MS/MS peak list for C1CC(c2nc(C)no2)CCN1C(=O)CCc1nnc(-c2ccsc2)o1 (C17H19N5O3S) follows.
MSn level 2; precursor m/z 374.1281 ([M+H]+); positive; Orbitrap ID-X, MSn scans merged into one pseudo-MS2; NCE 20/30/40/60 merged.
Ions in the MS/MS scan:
#Ion m/z  Relative intensity
55.0178  0.14
109.0106  0.08
110.0058  0.16
110.9899  0.19
136.0215  0.38
137.0168  0.08
207.0223  1.00
374.1279  0.13
